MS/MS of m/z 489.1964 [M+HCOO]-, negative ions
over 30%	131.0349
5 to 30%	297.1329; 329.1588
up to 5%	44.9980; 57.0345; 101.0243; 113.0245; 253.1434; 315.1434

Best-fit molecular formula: C21H32O10. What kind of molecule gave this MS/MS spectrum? Prenol lipids / Sesquiterpenoids. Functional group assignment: ester, alcohol, methoxy. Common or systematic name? challenge-189. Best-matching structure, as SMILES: C(O)C1(O)CCC(O)C2(C)CC(OC(=O)C(=C)C(O)CO)C(C(=C)C(=O)OC)C(O)C12. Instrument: Orbitrap ID-X. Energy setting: 20% (normalized).
